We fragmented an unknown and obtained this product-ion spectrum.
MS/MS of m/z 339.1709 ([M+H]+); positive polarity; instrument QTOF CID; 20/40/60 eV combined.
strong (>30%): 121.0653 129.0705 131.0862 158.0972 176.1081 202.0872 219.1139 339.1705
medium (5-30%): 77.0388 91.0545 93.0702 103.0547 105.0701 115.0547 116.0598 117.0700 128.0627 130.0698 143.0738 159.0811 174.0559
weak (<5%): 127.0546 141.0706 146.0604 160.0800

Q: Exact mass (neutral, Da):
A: 338.1630
Q: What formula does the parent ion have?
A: C20H23N2O3+
Q: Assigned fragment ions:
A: 219.1139 C12H15N2O2+, 202.0872 C12H12NO2+, 176.1081 C11H14NO+, 158.0972 C11H12N+, 131.0862 C10H11+, 129.0705 C10H9+, 121.0653 C8H9O+, 91.0545 C7H7+
Q: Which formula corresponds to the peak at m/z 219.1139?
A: C12H15N2O2+
Q: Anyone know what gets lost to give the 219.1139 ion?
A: C8H8O
Q: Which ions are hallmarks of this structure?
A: 91.0545 = benzyl/tropylium, 77.0388 = phenyl
Q: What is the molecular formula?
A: C20H22N2O3
Q: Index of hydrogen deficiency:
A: 11
Q: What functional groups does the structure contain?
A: phenol; urea; benzene ring; pyrrolidine
Q: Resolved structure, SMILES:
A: CC(NC(=O)N1CCC2(C1)OCc1ccccc12)c1cccc(O)c1
